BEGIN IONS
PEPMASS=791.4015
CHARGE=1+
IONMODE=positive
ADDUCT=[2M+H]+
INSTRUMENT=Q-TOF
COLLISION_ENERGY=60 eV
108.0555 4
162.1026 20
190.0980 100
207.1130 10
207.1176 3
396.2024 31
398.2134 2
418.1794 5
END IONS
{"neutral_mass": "395.1957", "formula": "C21H25N5O3", "fragments": "396.2024 C21H26N5O3+; 190.0980 C10H12N3O+; 162.1026 C9H12N3+", "rdbe": "12", "smiles": "c1cnc(N2CCC(C(=O)Nc3ccc(OC)c(N4CCCC4=O)c3)CC2)nc1", "name": "N-[4-methoxy-3-(2-oxopyrrolidin-1-yl)phenyl]-1-(pyrimidin-2-yl)piperidine-4-carboxamide"}
